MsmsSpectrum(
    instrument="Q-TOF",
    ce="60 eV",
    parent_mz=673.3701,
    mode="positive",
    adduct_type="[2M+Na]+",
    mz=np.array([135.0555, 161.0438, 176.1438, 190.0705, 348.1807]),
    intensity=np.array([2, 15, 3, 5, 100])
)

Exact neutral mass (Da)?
325.1903
Deduce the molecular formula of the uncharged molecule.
C18H23N5O
Formula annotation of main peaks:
190.0705 C6H9N5NaO+, 161.0438 C5H6N4NaO+
Write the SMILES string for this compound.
Cc1cc(C)cc(C2=CCN(C(=O)NCc3ncn(C)n3)CC2)c1
Compound:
4-(3,5-dimethylphenyl)-N-[(1-methyl-1H-1,2,4-triazol-3-yl)methyl]-1,2,3,6-tetrahydropyridine-1-carboxamide
